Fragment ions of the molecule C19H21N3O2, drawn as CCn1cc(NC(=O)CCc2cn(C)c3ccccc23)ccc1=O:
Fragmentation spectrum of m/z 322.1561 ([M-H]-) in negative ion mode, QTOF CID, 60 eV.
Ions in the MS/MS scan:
strong (>30%): 108.034 [C5H4N2O-] 135.020 [C6H3N2O2-]
medium (5-30%): 130.065 [C9H8N-] 142.066 [C10H8N-] 249.101
weak (<5%): 107.025 [C5H3N2O-] 120.044 [C7H6NO-] 149.037
Collision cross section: 186.8
